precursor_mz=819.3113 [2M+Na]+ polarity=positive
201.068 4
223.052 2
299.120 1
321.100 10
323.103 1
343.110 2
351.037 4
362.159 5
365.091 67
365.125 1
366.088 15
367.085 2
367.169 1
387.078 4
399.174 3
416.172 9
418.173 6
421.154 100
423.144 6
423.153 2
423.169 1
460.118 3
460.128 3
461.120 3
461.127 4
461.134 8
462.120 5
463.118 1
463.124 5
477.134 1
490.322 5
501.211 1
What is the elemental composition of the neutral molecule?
C17H26N4O5S
Major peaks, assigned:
365.091 C15H17N4O5S+
What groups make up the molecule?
amide, carbamate, thioether, piperazine
Can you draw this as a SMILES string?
Cc1cc(NC(=O)CSCC(=O)N2CCN(C(=O)OC(C)(C)C)CC2)no1
Instrument:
Bruker timsTOF Pro 2
Collision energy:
20/40/60 eV combined
Collision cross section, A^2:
278.5
